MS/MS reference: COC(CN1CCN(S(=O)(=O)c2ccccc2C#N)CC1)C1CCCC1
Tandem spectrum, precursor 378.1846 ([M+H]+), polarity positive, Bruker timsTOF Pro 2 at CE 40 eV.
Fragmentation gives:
83.0613 (5, C4H7N2+), 84.0690 (5, C4H8N2+), 95.0862 (10, C7H11+), 97.0769 (39, C5H9N2+), 99.0922 (15, C5H11N2+), 111.0924 (8, C6H11N2+), 112.1001 (7, C6H12N2+), 124.1127 (5, C8H14N+), 138.1287 (20, C9H16N+), 151.1251 (12), 152.1443 (6, C10H18N+), 179.1553 (18, C11H19N2+), 180.1624 (15, C11H20N2+), 264.0810 (100, C12H14N3O2S+), 278.0969 (31, C13H16N3O2S+), 346.1594 (49, C18H24N3O2S+)
Ion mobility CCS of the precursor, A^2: 192.9
